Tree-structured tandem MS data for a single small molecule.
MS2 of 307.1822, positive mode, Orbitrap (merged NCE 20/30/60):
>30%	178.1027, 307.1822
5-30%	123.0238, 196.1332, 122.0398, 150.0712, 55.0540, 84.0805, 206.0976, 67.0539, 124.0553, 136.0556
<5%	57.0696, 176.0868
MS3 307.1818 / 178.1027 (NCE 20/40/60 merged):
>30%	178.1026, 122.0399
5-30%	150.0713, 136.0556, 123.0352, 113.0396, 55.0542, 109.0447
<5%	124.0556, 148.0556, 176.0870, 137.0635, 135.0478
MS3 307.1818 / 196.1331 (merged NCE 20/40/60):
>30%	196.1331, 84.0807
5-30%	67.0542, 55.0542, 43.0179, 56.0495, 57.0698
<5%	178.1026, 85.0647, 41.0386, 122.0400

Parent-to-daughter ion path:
C17H24FN2O2+, minus C6H11NO2 gives C11H13FN+
C17H24FN2O2+, minus C6H6FN gives C11H18NO2+
ADDUCT	[M+H]+
FORMULA	C17H23FN2O2
SMILES	O=C(NC1CCCN(c2ccccc2F)C1)C1CCOCC1
